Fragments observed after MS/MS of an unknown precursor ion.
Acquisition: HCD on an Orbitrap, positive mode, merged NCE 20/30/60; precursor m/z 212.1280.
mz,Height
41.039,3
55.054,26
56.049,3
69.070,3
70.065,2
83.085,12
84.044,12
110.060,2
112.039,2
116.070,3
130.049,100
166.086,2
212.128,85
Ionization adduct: [M+H]+. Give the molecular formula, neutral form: C11H17NO3. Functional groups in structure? carboxylic acid, lactam. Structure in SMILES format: C1C(C(=O)O)CC(=O)N1C1CCCCC1.
